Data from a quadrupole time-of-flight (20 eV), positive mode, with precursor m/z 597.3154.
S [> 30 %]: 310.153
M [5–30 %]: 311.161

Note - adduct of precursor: [2M+Na]+. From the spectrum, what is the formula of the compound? C16H21N3O2.
